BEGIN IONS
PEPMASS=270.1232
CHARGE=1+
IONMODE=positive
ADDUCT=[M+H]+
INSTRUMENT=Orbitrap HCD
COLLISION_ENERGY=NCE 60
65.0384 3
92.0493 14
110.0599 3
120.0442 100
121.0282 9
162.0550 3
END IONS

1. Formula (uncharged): C15H15N3O2
2. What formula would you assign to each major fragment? 162.0550 C9H8NO2+; 120.0442 C7H6NO+; 92.0493 C6H6N+
3. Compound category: Benzenoids > Benzene and substituted derivatives > Anilides
4. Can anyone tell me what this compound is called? Tacedinaline
5. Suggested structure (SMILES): CC(=O)Nc1ccc(C(=O)Nc2ccccc2N)cc1
